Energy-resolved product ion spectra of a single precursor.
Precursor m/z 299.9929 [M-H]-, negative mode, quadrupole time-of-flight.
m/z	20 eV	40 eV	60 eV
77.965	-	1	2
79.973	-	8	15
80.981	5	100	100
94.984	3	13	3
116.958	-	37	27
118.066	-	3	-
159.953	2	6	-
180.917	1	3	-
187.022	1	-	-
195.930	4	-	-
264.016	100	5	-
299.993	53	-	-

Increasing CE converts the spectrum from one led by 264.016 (C12H10NO2S2-) to one led by 80.981 (C4HS-).
Q: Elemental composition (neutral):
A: C12H12ClNO2S2
Q: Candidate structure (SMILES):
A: O=S(=O)(NCCc1ccccc1)c1ccc(Cl)s1
